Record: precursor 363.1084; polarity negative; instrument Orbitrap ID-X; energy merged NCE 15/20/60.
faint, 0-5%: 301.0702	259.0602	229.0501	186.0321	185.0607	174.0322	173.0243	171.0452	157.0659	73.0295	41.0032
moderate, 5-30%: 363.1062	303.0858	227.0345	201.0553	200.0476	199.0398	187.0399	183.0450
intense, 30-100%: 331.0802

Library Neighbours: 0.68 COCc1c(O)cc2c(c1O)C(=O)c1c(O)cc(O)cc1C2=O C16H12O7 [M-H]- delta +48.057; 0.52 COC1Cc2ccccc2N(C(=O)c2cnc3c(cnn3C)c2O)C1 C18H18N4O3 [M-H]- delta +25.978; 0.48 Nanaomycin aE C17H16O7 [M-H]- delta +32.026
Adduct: [M-H]-
Formula: C18H20O8
Groups: ester; ketone; phenol; alcohol; methoxy; benzene ring
Smiles: COC(=O)CC1CC2(C(=O)c3c(O)cccc3C2(O)C(=O)OC)C(C)O1
